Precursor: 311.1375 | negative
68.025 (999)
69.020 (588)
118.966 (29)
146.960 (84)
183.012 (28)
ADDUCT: [M-H]-
NEUTRAL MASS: 312.1447
FORMULA: C14H16N8O
FRAGMENTS: 69.020 CHN4-, 68.025 C2H2N3-
SMILES: O=C(CCCn1cnnn1)Nc1ccc(Cn2cncn2)cc1
INSTRUMENT: Orbitrap ID-X
COLLISION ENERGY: NCE 60
